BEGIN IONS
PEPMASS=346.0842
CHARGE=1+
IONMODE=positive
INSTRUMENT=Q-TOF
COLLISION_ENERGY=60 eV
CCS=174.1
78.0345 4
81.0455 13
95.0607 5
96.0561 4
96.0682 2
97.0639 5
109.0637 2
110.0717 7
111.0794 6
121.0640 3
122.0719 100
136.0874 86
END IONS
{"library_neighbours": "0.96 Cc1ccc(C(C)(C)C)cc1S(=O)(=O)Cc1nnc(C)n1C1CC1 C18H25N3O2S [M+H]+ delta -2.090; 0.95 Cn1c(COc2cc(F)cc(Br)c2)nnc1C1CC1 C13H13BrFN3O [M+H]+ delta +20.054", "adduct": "[M+H]+", "neutral_mass": "345.0759", "candidate_formulas": "C10H17ClF5NO4 (+0.9 ppm), C17H8FN7O (-1.5 ppm), C10H20ClN3O6S (+2.3 ppm), C14H14F3N3O2S (+3.0 ppm); 95 CHNOPSFCl formulas within 10 ppm", "formula": "C14H14F3N3O2S", "smiles": "Cn1c(CS(=O)(=O)c2cccc(C(F)(F)F)c2)nnc1C1CC1"}
